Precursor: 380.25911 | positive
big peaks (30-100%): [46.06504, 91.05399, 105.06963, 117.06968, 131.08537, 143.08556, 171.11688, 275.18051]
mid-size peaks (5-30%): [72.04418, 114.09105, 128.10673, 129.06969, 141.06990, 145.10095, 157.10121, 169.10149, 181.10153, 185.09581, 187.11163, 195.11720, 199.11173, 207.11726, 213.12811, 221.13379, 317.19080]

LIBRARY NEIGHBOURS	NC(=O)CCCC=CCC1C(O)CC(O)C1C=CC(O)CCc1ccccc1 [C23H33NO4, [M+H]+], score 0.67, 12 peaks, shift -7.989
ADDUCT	[M+H-2H2O]+
CANDIDATE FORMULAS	C20H40F3NO2S (-0.5 ppm), C22H38FNO5 (-1.1 ppm), C25H37NO4 (+1.7 ppm), C23H34FN5O (-4.3 ppm), C15H36ClF2N9 (-5.0 ppm); 19 CHNOPSFCl formulas within 5 ppm
FORMULA	C25H37NO4
FRAGMENTS	131.08537 C10H11+; 91.05399 C7H7+; 46.06504 C2H8N+
CLASS	Fatty Acyls / Eicosanoids
SMILES	CCNC(=O)CCCC=CCC1C(O)CC(O)C1C=CC(O)CCc1ccccc1
NAME	Bimatoprost
INSTRUMENT	Orbitrap ID-X
COLLISION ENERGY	30% (normalized)
